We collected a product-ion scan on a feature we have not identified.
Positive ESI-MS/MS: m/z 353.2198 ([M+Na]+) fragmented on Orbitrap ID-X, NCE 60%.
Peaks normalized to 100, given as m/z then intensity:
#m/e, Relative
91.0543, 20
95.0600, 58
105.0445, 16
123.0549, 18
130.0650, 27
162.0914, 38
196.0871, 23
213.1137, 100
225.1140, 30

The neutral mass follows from [M+Na]+ as 353.2198 - 22.9892 = 330.2306 Da.
7 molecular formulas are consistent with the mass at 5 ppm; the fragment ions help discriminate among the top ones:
C20H30N2O2 -0.5 ppm, 84%
C13H30N8S -2.5 ppm, 33%
C17H31FN2O3 -3.9 ppm, 64%
Best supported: C20H30N2O2, mass error -0.5 ppm, RDBE 7.
Subformula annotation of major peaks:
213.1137 C14H15NO+, loss of C6H15NNaO
162.0914 C10H12NO+, loss of C10H18NNaO
130.0650 C9H8N+, loss of C11H22NNaO2
95.0600 C5H7N2+, loss of C15H23NaO2
91.0543 C7H7+, loss of C13H23N2NaO2; benzyl/tropylium
ID: CC(C)(C)CC(=O)NCC(=O)N1CCCC1CCc1ccccc1  FORMULA: C20H30N2O2
